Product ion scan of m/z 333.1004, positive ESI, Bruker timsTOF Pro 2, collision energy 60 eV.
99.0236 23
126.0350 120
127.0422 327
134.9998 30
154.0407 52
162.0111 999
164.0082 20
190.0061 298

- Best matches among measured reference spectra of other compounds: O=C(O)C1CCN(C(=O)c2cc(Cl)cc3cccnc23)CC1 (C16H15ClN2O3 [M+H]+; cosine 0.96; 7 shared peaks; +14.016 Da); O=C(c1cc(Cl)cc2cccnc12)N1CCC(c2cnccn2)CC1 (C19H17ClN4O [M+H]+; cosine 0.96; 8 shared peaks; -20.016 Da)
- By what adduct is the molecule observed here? [M+H]+
- Monoisotopic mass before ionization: 332.0928
- Formulas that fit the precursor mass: C17H17ClN2O3 (+1.1 ppm), C15H16N4O3S (-3.6 ppm), C15H21FO3S2 (+4.5 ppm), C9H22Cl2N6OS (-6.5 ppm), C10H22ClN2O6P (+8.2 ppm); 81 CHNOPSFCl formulas within 10 ppm
- Provide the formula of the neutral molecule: C17H17ClN2O3
- Note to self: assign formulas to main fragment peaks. 190.0061 C10H5ClNO+, 162.0111 C9H5ClN+, 127.0422 C9H5N+, 126.0350 C9H4N+
- Substructures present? carboxylic acid, amide, benzene ring, pyridine, piperidine, aryl chloride
- Identify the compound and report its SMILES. CC1CC(C(=O)O)CN(C(=O)c2cc(Cl)cc3cccnc23)C1
